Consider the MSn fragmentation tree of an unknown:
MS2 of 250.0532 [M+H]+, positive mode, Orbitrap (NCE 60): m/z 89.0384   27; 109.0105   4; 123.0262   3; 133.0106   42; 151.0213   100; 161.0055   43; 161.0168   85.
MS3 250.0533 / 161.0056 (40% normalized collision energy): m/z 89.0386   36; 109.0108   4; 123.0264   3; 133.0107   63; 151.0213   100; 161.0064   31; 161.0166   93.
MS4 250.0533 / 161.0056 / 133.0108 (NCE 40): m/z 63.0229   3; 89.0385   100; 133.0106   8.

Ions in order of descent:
C12H12NO3S+, minus C3H7NO2 gives C9H5OS+, minus CO gives C8H5S+
Formula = C12H11NO3S
Smiles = CC(NC(=O)c1ccc2sccc2c1)C(=O)O
